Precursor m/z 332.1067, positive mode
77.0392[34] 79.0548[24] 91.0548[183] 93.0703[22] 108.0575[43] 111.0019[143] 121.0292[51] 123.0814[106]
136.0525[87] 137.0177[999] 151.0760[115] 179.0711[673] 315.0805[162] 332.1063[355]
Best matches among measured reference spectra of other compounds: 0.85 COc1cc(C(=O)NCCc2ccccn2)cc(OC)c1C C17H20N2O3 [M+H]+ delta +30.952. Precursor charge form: [M+H]+. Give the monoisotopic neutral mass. 331.0991. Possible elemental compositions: C16H17N3O3S (+1.1 ppm), C13H15F6NO2 (-3.8 ppm), C10H20Cl2FN5O2 (+4.9 ppm), C12H17N3O8 (-6.5 ppm), C16H17F4NS (-7.1 ppm); 66 CHNOPSFCl formulas within 10 ppm. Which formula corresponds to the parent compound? C16H17N3O3S. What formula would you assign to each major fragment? 179.0711 C10H11O3+; 137.0177 C6H5N2S+; 91.0548 C7H7+. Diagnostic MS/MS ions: 77.0392 = phenyl. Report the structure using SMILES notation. COc1cc(C(=O)NCc2cn3ccsc3n2)cc(OC)c1C. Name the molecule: N-({imidazo[2,1-b][1,3]thiazol-6-yl}methyl)-3,5-dimethoxy-4-methylbenzamide. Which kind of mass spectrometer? Bruker timsTOF Pro 2. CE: stepped 20/40/60 eV. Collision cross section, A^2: 184.5.
